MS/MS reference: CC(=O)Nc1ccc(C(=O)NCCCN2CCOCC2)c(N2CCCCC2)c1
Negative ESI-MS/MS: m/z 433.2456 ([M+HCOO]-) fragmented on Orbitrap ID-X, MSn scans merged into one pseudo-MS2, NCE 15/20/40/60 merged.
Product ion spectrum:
175.1231 100
387.2383 97
217.1335 38
44.9975 18
345.2276 7
41.0030 3
41.9982 2
